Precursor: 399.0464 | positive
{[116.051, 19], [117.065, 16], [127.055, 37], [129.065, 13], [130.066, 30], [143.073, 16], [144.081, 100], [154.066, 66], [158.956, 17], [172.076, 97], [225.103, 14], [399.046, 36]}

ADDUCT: [M+H]+
FORMULA: C18H15BrN4O2
FRAGMENTS: 172.076 C11H10NO+; 154.066 C11H8N+; 144.081 C10H10N+
RDBE: 13
SMILES: O=C(c1cc(Cn2cc(Br)cn2)on1)N1CC2(CC2)c2ccccc21
NAME: 1'-{5-[(4-bromo-1H-pyrazol-1-yl)methyl]-1,2-oxazole-3-carbonyl}-1',2'-dihydrospiro[cyclopropane-1,3'-indole]
INSTRUMENT: Bruker timsTOF Pro 2
COLLISION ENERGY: 20/40/60 eV combined
CCS: 188.7
